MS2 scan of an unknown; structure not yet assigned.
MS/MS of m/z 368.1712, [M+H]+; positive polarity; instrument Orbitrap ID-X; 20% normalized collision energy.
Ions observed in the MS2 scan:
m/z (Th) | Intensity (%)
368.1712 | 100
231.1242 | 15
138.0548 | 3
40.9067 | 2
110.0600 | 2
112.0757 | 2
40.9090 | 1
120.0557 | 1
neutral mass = 367.1644
precursor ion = C19H22N5O3+
fragments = 231.1242 C12H15N4O+, 138.0548 C7H8NO2+
formula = C19H21N5O3
rdbe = 12
groups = amide, pyridine, piperidine
smiles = Cc1noc(C)c1CC(=O)N1CCC(c2nc(-c3ccccn3)no2)CC1
